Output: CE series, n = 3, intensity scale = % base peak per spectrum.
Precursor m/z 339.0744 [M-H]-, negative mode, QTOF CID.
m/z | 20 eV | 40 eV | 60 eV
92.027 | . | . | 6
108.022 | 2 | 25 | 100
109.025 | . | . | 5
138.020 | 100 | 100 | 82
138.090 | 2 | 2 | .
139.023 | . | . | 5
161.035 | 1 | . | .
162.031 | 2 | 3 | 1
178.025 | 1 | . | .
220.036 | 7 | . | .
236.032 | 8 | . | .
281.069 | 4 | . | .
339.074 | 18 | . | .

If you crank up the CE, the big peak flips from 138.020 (C6H4NO3-) to 108.022 (C4H2N3O-).
FRAGMENTS	138.020 C6H4NO3-, 108.022 C4H2N3O-
FORMULA	C16H12N4O5
NAME	2-(4-nitrophenoxy)-N-(4-phenyl-1,2,5-oxadiazol-3-yl)acetamide
SMILES	O=C(COc1ccc([N+](=O)[O-])cc1)Nc1nonc1-c1ccccc1
